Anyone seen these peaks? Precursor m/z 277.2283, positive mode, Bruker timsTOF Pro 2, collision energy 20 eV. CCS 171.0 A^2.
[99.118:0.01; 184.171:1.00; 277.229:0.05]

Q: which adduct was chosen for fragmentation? [M+H]+. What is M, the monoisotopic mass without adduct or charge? 276.2202. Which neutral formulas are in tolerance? C14H29FN2O2 (-1.0 ppm), C15H33O2P (-2.9 ppm), C17H28N2O (+3.1 ppm), C16H33ClO (-3.5 ppm), C10H25FN8 (+8.7 ppm); 6 CHNOPSFCl formulas within 10 ppm. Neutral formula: C17H28N2O. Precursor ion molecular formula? C17H29N2O+. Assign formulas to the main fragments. 184.171 C11H22NO+. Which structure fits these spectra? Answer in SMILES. CCCC(C)(CC)C(=O)NCC(C)Nc1ccccc1.
